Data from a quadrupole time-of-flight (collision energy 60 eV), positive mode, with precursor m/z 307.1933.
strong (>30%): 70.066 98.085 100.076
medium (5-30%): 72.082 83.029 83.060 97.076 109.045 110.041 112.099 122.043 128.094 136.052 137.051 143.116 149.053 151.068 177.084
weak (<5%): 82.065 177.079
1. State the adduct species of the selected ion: [M+H]+
2. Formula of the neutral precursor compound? C16H23FN4O
3. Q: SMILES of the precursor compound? CCn1c(CN2CCN(CCO)CC2)nc2cc(F)ccc21
